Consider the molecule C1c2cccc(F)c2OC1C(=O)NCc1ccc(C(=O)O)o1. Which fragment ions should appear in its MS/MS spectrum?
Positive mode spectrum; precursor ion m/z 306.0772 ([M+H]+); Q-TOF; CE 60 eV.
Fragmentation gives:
69.036 93
79.019 999
83.030 118
95.013 109
97.029 562
109.046 937
122.025 118
125.024 553
